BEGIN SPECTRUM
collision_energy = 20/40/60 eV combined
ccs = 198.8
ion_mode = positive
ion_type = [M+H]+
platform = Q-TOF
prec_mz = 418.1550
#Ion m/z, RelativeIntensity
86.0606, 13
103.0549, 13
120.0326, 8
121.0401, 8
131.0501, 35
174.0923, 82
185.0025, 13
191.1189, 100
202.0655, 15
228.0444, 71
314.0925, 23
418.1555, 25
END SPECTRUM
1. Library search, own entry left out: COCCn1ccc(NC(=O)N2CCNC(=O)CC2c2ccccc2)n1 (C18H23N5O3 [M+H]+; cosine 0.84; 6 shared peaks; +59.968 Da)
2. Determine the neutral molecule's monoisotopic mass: 417.1471
3. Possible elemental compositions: C19H23N5O4S (+1.6 ppm), C14H24ClN9O2S (+3.6 ppm), C11H25ClF5N7S (-5.7 ppm); 157 CHNOPSFCl formulas within 10 ppm
4. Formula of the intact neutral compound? C19H23N5O4S
5. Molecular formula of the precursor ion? C19H24N5O4S+
6. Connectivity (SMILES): CN(C)S(=O)(=O)c1ccc(NC(=O)N2CCNC(=O)CC2c2ccccc2)nc1
